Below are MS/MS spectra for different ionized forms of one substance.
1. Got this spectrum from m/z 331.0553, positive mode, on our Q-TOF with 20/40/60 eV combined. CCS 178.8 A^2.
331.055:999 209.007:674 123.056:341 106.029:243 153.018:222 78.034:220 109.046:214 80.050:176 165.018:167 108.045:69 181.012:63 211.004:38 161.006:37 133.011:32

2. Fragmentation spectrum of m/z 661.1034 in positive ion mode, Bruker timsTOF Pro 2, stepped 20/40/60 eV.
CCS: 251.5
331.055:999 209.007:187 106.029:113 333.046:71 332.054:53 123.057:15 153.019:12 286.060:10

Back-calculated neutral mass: 330.0480 from 331.0553 as [M+H]+; 330.0481 from 661.1034 as [2M+H]+.
Formula: C16H11FN2O3S
Fragments: from the [2M+H]+ precursor, 331.055 C16H12FN2O3S+, 209.007 C10H6FO2S+, 106.029 C6H4NO+
Smiles: O=C(NCc1c(C(=O)O)sc2cccc(F)c12)c1cccnc1
